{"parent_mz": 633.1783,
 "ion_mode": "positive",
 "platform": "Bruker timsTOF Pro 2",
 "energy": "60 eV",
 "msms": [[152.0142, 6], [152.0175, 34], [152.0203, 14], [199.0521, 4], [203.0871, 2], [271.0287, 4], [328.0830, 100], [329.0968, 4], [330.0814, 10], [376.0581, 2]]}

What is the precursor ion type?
[2M+Na]+
Neutral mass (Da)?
305.0946
Composition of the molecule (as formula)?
C13H15N5O2S
List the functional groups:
amide; methoxy; thioether; pyridine
2D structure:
COc1ccc(-n2cnnc2SCC(=O)NC2CC2)cn1
